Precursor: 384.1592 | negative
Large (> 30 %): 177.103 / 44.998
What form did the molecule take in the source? [M+Cl]-
Formulas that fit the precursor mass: C20H31NS2 (0.0 ppm), C12H24F5N5O (-0.9 ppm), C20H23N5O (-1.3 ppm), C17H29F2NO2S (+3.1 ppm), C17H24FN5O2 (-4.6 ppm); 14 CHNOPSFCl formulas within 5 ppm
Neutral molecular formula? C20H23N5O
Functional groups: urea; benzene ring; pyridine; pyrazole
Q: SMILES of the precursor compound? Cn1nc(-c2cccnc2)cc1CNC(=O)NCCCc1ccccc1
Which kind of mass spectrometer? Orbitrap ID-X
Energy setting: NCE 20%
